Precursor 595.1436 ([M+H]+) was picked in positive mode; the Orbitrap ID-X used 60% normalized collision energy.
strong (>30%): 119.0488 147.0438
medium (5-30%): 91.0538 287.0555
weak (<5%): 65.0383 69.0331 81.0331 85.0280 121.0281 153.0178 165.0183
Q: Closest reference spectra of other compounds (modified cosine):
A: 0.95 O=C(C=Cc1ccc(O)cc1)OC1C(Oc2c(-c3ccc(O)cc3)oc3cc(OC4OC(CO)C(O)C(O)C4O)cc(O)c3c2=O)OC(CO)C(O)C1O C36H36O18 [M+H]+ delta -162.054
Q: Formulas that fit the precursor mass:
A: C26H30F4O7S2 (-1.0 ppm), C30H26O13 (-1.7 ppm), C22H26F3N4O10P (+4.1 ppm); 475 CHNOPSFCl formulas within 5 ppm
Q: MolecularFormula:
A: C30H26O13
Q: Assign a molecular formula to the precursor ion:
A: C30H27O13+
Q: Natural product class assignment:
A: Shikimates and Phenylpropanoids / Flavonoids / Flavonols
Q: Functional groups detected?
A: ester, phenol, alcohol, glycoside, benzene ring
Q: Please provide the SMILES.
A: O=C(C=Cc1ccc(O)cc1)OCC1OC(Oc2c(-c3ccc(O)cc3)oc3cc(O)cc(O)c3c2=O)C(O)C(O)C1O
Q: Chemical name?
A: Tiliroside
Q: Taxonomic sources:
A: Quercus ilex, Phlomoides spectabilis, Pteridium aquilinum and others
